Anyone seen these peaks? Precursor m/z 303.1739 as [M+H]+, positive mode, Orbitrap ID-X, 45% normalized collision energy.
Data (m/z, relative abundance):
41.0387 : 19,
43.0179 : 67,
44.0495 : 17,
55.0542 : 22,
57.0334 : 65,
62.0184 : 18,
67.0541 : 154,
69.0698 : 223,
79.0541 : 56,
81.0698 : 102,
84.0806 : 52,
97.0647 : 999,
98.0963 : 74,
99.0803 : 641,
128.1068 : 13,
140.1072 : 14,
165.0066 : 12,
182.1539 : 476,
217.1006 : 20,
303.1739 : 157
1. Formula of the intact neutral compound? C14H26N2O3S
2. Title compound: N-{1-[(oxan-4-yl)methyl]piperidin-4-yl}cyclopropanesulfonamide
3. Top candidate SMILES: O=S(=O)(NC1CCN(CC2CCOCC2)CC1)C1CC1
